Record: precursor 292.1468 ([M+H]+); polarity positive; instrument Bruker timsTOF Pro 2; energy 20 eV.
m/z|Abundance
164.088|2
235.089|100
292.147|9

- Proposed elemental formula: C15H18FN3O2
- Please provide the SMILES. O=C(NC1CCCN(c2cccc(F)c2)C1=O)N1CCC1
